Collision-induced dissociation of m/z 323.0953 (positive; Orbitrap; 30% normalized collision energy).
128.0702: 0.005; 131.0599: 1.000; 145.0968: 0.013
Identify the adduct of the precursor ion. [M+H]+. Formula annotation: C17H14N4OS. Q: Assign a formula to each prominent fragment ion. 131.0599 C8H7N2+. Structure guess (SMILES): Cn1c(SCc2nc3ccccc3[nH]2)nc(=O)c2ccccc21. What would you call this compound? 2-[(1H-Benzimidazol-2-ylmethyl)sulfanyl]-1-methyl-4(1H)-quinazolinone.
